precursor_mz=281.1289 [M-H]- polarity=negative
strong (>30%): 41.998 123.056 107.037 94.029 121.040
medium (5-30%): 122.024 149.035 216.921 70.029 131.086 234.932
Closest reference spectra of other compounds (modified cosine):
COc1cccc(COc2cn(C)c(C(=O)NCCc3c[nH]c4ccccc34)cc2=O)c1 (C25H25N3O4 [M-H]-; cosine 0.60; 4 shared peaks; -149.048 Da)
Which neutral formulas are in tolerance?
C9H22N4O4S (0.0 ppm), C7H16F2N8O2 (-0.9 ppm), C12H18F4N2O (+2.3 ppm), C17H18N2O2 (-2.3 ppm), C10H15FN8O (+3.2 ppm); 11 CHNOPSFCl formulas within 5 ppm
Determine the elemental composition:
C17H18N2O2
Any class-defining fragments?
41.998 = cyanate
Suggested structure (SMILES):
CC1(c2ccccc2)CC1C(=O)NCc1cncc(O)c1
Instrument:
Orbitrap ID-X
Collision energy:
60% (normalized)
